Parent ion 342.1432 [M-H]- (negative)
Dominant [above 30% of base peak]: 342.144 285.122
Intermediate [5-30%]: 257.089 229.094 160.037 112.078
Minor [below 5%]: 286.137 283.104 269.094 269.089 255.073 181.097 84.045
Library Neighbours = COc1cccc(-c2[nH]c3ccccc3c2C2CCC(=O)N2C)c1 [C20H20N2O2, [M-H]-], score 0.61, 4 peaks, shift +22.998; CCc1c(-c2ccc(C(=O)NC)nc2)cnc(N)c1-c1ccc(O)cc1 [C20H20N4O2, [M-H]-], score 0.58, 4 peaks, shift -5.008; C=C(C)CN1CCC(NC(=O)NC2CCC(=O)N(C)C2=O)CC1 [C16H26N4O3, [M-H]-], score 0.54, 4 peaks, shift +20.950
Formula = C16H20F3N3O2
Fragments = 285.122 C14H16F3N2O-; 229.094 C11H12F3N2-; 160.037 C7H5F3N-; 112.078 C6H10NO-; 84.045 C4H6NO-
Name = N-methyl-3-[methyl({2-oxo-1-[4-(trifluoromethyl)phenyl]pyrrolidin-3-yl})amino]propanamide
Smiles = CNC(=O)CCN(C)C1CCN(c2ccc(C(F)(F)F)cc2)C1=O
Instrument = Bruker timsTOF Pro 2
Collision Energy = 20 eV
Ccs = 180.1
